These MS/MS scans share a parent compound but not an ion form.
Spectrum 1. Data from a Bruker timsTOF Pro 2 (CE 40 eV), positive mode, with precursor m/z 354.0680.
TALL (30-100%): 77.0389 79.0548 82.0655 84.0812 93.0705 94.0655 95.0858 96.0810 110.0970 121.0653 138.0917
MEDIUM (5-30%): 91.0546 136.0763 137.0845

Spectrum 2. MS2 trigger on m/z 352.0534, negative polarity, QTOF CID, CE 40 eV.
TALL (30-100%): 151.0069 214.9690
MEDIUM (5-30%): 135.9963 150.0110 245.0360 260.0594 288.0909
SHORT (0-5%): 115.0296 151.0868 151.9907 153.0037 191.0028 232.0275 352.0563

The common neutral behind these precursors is 353.0607 from 354.0680 as [M+H]+, 353.0607 from 352.0534 as [M-H]-.
{"formula": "C15H16ClN3O3S", "fragments": "from the [M-H]- precursor, 214.9690 C7H4ClN2O2S-, 151.0868 C8H11N2O-, 135.9963 C7H3ClN-", "smiles": "N#Cc1c(Cl)cccc1S(=O)(=O)NC1CCC(=O)NC12CCC2", "name": "3-chloro-2-cyano-N-{6-oxo-5-azaspiro[3.5]nonan-9-yl}benzene-1-sulfonamide"}
